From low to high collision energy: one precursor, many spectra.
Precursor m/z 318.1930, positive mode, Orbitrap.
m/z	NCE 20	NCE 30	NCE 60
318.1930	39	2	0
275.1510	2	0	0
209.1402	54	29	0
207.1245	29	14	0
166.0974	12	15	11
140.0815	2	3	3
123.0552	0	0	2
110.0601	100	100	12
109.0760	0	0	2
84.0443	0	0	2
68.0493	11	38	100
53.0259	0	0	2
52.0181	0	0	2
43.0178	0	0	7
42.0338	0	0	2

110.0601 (C6H8NO+) rules the low-energy spectrum, and 68.0493 (C4H6N+) rules the high-energy one.
ADDUCT	[M+H]+
FRAGMENTS	209.1402 C10H17N4O+, 207.1245 C10H15N4O+, 166.0974 C8H12N3O+, 110.0601 C6H8NO+, 68.0493 C4H6N+
FORMULA	C16H23N5O2
SMILES	COc1cc(C)nc(N2CCN(Cc3c(C)noc3C)CC2)n1
